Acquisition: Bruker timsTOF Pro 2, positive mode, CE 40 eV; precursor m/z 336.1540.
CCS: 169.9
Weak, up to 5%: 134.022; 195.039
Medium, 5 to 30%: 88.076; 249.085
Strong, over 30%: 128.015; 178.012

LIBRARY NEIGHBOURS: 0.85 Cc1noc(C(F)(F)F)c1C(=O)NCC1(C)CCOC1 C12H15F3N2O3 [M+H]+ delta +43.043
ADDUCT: [M+H]+
CANDIDATE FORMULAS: C14H20F3N3O3 (+3.1 ppm), C19H23ClFNO (+4.5 ppm), C13H22FN3O6 (-7.6 ppm); 45 CHNOPSFCl formulas within 10 ppm
FORMULA: C14H20F3N3O3
FRAGMENTS: 249.085 C10H12F3N2O2+; 178.012 C6H3F3NO2+; 88.076 C4H10NO+
RDBE: 5
NAME: 3-methyl-N-[2-methyl-2-(morpholin-4-yl)propyl]-5-(trifluoromethyl)-1,2-oxazole-4-carboxamide
SMILES: Cc1noc(C(F)(F)F)c1C(=O)NCC(C)(C)N1CCOCC1
